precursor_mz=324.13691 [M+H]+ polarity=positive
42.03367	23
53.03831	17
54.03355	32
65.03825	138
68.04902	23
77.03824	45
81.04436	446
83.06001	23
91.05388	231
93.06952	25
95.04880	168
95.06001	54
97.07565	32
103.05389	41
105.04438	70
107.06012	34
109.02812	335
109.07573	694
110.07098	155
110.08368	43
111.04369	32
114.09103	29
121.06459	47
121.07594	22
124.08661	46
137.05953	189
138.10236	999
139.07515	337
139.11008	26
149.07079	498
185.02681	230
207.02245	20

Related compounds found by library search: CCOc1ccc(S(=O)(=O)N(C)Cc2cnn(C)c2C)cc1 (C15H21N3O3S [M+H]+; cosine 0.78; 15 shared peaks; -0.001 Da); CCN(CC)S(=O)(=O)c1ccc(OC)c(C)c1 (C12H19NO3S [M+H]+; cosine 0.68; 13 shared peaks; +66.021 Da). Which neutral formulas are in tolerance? C16H14FN7 (+0.5 ppm), C15H21N3O3S (-2.3 ppm), C17H22ClNO3 (+2.5 ppm), C16H22NO4P (+3.1 ppm); 19 CHNOPSFCl formulas within 5 ppm. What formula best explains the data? C15H21N3O3S. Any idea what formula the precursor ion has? C15H22N3O3S+. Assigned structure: CCOc1ccc(S(=O)(=O)N(C)Cc2cnn(CC)c2)cc1. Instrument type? Orbitrap ID-X. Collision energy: NCE 60.
